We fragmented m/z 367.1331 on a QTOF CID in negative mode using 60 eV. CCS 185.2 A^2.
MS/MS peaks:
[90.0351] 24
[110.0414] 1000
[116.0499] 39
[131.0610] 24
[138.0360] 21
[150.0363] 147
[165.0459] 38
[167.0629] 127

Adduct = [M-H]-
Neutral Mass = 368.1397
Precursor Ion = C18H16FN6O2-
Formula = C18H17FN6O2
Smiles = Cc1ccccc1-c1nnn(CC(=O)NCC(=O)Nc2ccc(F)cc2)n1
